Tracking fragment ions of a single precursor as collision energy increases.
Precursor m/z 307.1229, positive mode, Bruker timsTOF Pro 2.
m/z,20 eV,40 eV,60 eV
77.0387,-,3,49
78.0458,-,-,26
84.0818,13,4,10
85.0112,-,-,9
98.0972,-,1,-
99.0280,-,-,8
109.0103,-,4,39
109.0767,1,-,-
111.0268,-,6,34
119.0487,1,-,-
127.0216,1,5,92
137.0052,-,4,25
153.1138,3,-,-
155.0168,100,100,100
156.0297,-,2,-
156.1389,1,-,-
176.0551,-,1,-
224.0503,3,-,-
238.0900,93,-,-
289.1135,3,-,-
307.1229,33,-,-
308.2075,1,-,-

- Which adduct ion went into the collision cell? [M+H]+
- For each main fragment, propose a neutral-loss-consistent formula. 238.0900 C12H16NO2S+, 155.0168 C7H7O2S+, 137.0052 C7H5OS+, 127.0216 C6H7OS+, 111.0268 C6H7S+, 109.0103 C6H5S+, 84.0818 C5H10N+, 78.0458 C6H6+
- MolecularFormula: C14H18N4O2S
- Putative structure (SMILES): c1(C)sc(C(=O)O)cc1CN1CCCC(n2cncn2)C1
